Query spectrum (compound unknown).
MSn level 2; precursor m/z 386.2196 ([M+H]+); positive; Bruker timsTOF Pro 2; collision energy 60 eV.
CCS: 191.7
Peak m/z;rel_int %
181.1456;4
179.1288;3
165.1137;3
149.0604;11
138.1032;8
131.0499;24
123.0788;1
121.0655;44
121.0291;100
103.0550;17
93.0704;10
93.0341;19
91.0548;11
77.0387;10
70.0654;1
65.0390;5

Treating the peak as [M+H]+ leaves a neutral of 386.2196 - 1.0073 = 385.2123 Da.
Of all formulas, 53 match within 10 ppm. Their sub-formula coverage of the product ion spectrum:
C17H28FN5O4 -0.5 ppm, 100%
C18H32N3O4P -1.9 ppm, 100%
C20H27N5O3 +2.4 ppm, 100%
Candidate C20H27N5O3 preferred (+2.4 ppm, RDBE 10); candidates such as C17H28FN5O4 achieve the same coverage only with more heteroatom kinds.
Subformula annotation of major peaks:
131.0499 C9H7O+, loss of C11H21N5O2
121.0655 C8H9O+, loss of C12H19N5O2
121.0291 C7H5O2+, loss of C13H23N5O
103.0550 C8H7+, loss of C12H21N5O3
93.0341 C6H5O+, loss of C14H23N5O2
Verdict: n1nc2n(c1C(C)C)CCN(C(=O)CNC(=O)c1ccccc1OCC)C2C (formula C20H27N5O3).
